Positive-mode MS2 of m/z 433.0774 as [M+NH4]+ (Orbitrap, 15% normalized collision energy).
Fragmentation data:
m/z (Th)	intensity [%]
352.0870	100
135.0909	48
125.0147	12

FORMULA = C16H18ClN3O4S2
GROUPS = aniline nitrogen; sulfonamide; benzene ring; aryl chloride
SMILES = c1cccc2c1N(CCNS(=O)(=O)Cc1ccc(Cl)cc1)S(=O)(=O)N2C
